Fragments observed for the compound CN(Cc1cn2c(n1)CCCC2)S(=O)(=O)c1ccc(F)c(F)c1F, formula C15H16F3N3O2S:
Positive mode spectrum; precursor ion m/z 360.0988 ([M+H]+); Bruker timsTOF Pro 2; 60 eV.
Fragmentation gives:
(135.092 1.00)
(120.069 0.10)
(107.061 0.08)
(94.053 0.08)
(118.065 0.05)
(108.081 0.05)
(93.058 0.03)
(80.050 0.03)
(91.055 0.02)
(94.065 0.02)
(133.076 0.02)
